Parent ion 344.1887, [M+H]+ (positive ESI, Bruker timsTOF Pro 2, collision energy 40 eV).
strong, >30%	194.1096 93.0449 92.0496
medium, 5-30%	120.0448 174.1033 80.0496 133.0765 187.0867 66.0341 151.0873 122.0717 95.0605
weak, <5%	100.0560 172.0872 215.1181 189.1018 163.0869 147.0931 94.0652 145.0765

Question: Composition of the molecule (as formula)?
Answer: C18H22FN5O
Question: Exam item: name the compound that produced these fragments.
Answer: N-{[(2S,4S)-4-fluoro-1-[(pyrimidin-5-yl)methyl]pyrrolidin-2-yl]methyl}-N,3-dimethylpyridine-2-carboxamide
Question: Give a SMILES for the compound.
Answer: Cc1cccnc1C(=O)N(C)CC1CC(F)CN1Cc1cncnc1
